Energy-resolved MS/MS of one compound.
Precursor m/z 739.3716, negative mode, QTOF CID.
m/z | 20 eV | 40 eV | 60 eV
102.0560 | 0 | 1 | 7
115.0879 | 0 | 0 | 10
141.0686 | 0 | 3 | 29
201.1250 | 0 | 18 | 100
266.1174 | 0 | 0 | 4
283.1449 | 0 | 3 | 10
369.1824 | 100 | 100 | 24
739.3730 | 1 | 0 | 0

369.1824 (C21H25N2O4-) is most intense at low collision energy but is overtaken by 201.1250 (C9H17N2O3-) at high collision energy.
Adduct: [2M-H]-
Formula: C21H26N2O4
Smiles: CC(CNC(=O)C(NC(=O)Cc1ccc2ccccc2c1)C(C)C)C(=O)O
